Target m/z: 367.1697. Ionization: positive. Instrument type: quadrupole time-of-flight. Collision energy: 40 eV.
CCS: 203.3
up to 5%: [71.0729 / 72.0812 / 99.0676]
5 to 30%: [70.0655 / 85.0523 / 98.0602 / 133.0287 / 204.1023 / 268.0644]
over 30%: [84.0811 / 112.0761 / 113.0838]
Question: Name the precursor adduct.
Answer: [M+H]+
Question: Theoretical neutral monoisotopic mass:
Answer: 366.1613
Question: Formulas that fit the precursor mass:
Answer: C26H22O2 (+1.2 ppm), C18H32ClFS2 (+1.7 ppm), C18H26N2O4S (+3.0 ppm), C16H29ClFN2O2P (-4.1 ppm); 74 CHNOPSFCl formulas within 10 ppm
Question: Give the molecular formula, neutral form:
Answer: C18H26N2O4S
Question: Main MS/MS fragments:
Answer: 268.0644 C12H14NO4S+; 204.1023 C12H14NO2+; 113.0838 C6H11NO+; 112.0761 C6H10NO+; 98.0602 C5H8NO+; 85.0523 C4H7NO+; 84.0811 C5H10N+; 70.0655 C4H8N+
Question: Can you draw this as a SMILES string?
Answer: O=C(COc1ccc(S(=O)(=O)NC2CCCCC2)cc1)N1CCCC1
